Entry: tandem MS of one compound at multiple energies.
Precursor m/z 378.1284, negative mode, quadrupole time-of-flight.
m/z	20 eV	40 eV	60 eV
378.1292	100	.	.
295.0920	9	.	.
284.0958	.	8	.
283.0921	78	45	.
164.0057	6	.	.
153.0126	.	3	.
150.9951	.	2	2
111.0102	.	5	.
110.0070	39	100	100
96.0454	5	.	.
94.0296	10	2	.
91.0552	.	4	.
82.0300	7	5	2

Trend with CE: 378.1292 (C21H20N3O2S-) dominant early, 110.0070 (C5H4NS-) dominant late.
1. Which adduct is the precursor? [M-H]-
2. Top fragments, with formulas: 283.0921 C16H15N2OS-; 110.0070 C5H4NS-; 94.0296 C5H4NO-
3. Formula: C21H21N3O2S
4. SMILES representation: Cc1cc(CSc2ncccc2C(=O)NC2CCCc3ccccc32)no1
5. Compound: 2-{[(5-methyl-1,2-oxazol-3-yl)methyl]sulfanyl}-N-(1,2,3,4-tetrahydronaphthalen-1-yl)pyridine-3-carboxamide
